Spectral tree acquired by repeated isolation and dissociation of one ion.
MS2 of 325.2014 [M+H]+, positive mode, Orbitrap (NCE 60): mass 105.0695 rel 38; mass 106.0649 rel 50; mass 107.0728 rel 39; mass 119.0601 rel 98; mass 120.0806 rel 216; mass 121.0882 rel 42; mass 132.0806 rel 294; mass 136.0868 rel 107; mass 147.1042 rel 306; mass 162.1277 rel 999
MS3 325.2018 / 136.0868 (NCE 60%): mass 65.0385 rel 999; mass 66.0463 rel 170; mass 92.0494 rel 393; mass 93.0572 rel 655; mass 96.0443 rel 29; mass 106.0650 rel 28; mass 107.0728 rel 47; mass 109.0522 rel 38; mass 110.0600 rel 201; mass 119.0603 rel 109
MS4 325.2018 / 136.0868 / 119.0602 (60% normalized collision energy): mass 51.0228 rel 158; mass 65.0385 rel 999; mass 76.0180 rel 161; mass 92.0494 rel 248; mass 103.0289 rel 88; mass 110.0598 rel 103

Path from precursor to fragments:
C19H25N4O+, minus C12H15NO gives C7H10N3+, minus H3N gives C7H7N2+
{"formula": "C19H24N4O", "smiles": "CCC(Nc1ccc(C)cc1C)C(=O)NN=Cc1cccc(C)n1"}
